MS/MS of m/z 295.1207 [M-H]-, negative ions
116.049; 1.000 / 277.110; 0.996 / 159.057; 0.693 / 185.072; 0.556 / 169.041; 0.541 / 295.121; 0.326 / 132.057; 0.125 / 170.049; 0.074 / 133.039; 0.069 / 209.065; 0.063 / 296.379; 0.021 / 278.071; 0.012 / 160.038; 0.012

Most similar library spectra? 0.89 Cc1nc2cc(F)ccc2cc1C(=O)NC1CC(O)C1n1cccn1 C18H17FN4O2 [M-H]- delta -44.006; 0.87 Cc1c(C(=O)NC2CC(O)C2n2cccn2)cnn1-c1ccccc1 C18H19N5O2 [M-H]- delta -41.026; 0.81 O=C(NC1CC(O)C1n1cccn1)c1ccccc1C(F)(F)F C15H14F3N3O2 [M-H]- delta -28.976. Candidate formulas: C10H22Cl2N6 (-1.1 ppm), C16H16N4O2 (+2.2 ppm), C16H24OS2 (+3.8 ppm); 28 CHNOPSFCl formulas within 10 ppm. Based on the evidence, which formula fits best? C16H16N4O2. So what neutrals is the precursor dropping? H2O (water) to 277.110. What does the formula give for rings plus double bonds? 11. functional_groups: amide; alcohol; nitrile; benzene ring; pyrazole. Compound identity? 4-cyano-N-[(1S,2R,3R)-3-hydroxy-2-(1H-pyrazol-1-yl)cyclobutyl]-2-methylbenzamide. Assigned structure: Cc1cc(C#N)ccc1C(=O)NC1CC(O)C1n1cccn1. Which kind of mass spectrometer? Bruker timsTOF Pro 2. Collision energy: 20/40/60 eV combined. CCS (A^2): 190.5.
